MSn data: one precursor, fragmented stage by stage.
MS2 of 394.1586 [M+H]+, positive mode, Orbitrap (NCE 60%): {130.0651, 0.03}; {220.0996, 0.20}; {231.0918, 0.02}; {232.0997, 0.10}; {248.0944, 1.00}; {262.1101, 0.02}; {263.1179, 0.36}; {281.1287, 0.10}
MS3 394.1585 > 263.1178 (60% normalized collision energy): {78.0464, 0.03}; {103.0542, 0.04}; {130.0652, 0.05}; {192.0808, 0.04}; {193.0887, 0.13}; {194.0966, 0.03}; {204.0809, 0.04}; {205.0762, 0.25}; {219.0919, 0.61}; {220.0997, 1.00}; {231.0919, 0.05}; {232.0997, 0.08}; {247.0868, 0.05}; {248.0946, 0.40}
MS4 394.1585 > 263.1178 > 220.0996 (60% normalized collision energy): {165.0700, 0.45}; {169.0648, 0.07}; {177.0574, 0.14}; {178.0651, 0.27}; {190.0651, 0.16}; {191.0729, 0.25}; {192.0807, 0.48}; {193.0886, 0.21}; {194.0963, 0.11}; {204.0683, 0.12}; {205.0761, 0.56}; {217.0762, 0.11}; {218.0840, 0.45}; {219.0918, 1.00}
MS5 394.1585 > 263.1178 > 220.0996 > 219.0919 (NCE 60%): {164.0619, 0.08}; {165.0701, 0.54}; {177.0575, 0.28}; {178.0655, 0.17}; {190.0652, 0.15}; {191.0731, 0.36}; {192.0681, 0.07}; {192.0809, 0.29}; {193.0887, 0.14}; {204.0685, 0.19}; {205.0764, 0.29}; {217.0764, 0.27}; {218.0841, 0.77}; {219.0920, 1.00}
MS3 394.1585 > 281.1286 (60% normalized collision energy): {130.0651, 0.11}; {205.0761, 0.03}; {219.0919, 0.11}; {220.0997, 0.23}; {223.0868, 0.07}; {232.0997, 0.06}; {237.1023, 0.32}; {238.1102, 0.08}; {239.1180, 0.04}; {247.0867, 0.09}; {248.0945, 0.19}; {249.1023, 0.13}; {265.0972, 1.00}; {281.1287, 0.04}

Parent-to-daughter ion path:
C22H24N3O2S+ -(C5H9NOS)-> C17H15N2O+ -(C2H3O)-> C15H12N2+ -(H)-> C15H11N2+
Provide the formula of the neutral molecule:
C22H23N3O2S
Propose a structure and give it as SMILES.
COc1cccc(Nc2cc(C(=O)N3CCSCC3)nc3ccc(C)cc23)c1
Molecule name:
N-(3-METHOXYPHENYL)-6-METHYL-2-(THIOMORPHOLINE-4-CARBONYL)QUINOLIN-4-AMINE
